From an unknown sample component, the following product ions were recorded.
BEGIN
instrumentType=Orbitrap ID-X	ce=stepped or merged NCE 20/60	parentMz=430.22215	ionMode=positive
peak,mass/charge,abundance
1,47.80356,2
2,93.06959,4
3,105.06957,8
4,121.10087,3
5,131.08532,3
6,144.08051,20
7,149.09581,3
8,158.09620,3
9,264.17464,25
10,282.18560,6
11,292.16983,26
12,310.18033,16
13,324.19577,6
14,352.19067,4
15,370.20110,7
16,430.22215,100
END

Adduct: [M+H]+
Formula: C24H31NO6
Name: Guan-fu base A
Smiles: C=C1CC23CC4C5C6(C)CC(OC(C)=O)CC57C2C(O)C1C(OC(C)=O)C3(O)C7N4C6
